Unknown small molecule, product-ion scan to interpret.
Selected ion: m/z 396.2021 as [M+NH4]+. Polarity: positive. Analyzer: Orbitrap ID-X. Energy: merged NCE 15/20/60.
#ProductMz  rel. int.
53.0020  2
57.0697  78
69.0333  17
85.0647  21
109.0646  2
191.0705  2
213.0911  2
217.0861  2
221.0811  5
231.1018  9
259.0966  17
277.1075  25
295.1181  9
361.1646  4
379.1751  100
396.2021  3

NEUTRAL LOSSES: H3N (ammonia from the adduct) to 379.1751
FORMULA: C20H26O7
SMILES: C=C1C(=O)OC2C1CC(=O)C(C)C(O)(C(=O)C=CC)C2OC(=O)C(C)CC
REPORTED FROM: Ratibida columnifera
